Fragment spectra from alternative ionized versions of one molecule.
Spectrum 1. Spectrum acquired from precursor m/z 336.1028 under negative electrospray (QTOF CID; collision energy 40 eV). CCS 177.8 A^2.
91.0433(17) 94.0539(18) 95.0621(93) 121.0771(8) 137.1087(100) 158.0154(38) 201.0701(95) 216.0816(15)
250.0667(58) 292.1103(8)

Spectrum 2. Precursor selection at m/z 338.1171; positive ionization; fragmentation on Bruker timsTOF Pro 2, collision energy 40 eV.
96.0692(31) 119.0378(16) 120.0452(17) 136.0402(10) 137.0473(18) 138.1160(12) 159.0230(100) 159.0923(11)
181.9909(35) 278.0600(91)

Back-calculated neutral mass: 337.1101 from 336.1028 as [M-H]-, 337.1098 from 338.1171 as [M+H]+.
Formula: C15H19N3O4S
Fragments: from the [M-H]- precursor, 250.0667 C11H12N3O2S-; 201.0701 C8H13N2O2S-; 158.0154 C5H6N2O2S-; 137.1087 C8H13N2-; 95.0621 C5H7N2-
Smiles: Cc1nn(C(C)C)c(C)c1S(=O)(=O)Nc1cccc(C(=O)O)c1
